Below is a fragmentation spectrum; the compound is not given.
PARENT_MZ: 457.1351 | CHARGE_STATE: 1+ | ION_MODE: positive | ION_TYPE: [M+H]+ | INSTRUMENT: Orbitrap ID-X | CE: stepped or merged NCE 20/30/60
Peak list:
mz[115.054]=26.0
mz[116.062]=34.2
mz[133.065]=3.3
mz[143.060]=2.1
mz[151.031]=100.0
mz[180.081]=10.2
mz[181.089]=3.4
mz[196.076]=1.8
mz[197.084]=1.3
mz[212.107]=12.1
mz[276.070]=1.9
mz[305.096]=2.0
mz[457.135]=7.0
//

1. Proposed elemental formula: C24H25ClN2O3S
2. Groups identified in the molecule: methoxy, tertiary amine, aniline nitrogen, sulfonamide, benzene ring, aryl chloride
3. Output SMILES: COc1ccc(S(=O)(=O)Nc2ccccc2CN(C)CC=Cc2ccc(Cl)cc2)cc1
4. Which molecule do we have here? kn-92
